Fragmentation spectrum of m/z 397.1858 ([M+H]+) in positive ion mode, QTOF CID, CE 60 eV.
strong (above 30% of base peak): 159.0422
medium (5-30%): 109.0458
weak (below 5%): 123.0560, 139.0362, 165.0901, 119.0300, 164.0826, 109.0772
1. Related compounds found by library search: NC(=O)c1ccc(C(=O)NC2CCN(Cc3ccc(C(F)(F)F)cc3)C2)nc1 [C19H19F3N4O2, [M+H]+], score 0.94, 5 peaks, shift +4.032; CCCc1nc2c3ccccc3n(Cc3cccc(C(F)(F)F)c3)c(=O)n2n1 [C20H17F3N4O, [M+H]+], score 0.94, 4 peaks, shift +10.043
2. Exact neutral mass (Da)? 396.1773
3. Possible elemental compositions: C9H24F4N10OS (-1.6 ppm), C19H23F3N4O2 (+3.1 ppm), C18H33FO4S2 (-4.8 ppm), C18H31ClF2N2OS (-7.2 ppm); 104 CHNOPSFCl formulas within 10 ppm
4. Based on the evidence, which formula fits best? C19H23F3N4O2
5. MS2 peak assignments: 159.0422 C8H6F3+
6. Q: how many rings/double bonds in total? 9
7. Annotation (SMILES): Cc1nc(C(=O)N(CCN(C)C)Cc2cccc(C(F)(F)F)c2)c(=O)[nH]c1C
